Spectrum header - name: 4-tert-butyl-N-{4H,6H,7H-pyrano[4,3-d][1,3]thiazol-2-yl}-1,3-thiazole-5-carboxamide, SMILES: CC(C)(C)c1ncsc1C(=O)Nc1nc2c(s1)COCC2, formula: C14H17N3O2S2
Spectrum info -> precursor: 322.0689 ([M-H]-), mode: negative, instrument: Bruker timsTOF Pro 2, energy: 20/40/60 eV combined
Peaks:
strong (>30%): 150.9975 292.0580 322.0689
medium (5-30%): 113.0433 98.0195
weak (<5%): 140.0546
Collision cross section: 180.4
